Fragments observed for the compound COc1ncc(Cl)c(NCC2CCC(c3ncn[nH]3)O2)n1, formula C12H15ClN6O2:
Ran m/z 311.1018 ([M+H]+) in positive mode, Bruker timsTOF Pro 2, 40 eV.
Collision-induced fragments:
DOMINANT [30-100%] | 166.098 [C8H12N3O+] 228.054 [C9H11ClN3O2+] 84.056 [C3H6N3+] 148.087 [C8H10N3+] 184.028 [C7H7ClN3O+] 146.012 [C4H5ClN3O+] 160.028 [C5H7ClN3O+] 134.072 [C7H8N3+] 198.043 [C8H9ClN3O+]
INTERMEDIATE [5-30%] | 83.050 [C5H7O+] 108.056 [C5H6N3+] 172.028 [C6H7ClN3O+] 98.035 [C3H4N3O+] 143.001 [C5H4ClN2O+] 110.072 [C5H8N3+] 124.087 [C6H10N3+] 210.043 [C9H9ClN3O+] 242.069 [C10H13ClN3O2+] 122.072 [C6H8N3+] 123.079
Collision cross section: 166.4
